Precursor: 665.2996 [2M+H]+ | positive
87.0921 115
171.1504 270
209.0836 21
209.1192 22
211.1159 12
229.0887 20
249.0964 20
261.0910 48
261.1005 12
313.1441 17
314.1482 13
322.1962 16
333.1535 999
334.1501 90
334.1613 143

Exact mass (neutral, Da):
332.1460
Elemental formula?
C14H19F3N4O2
Formula, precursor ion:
C28H39F6N8O4+
Assigned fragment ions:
333.1535 C14H20F3N4O2+, 171.1504 C9H19N2O+, 87.0921 C4H11N2+
Please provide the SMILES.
O=C(c1nc[nH]c1C(F)(F)F)N1CCN(C2CCOCC2)CC1
Proposed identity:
1-(oxan-4-yl)-4-[5-(trifluoromethyl)-1H-imidazole-4-carbonyl]piperazine
Which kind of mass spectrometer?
Bruker timsTOF Pro 2
Energy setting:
stepped 20/40/60 eV
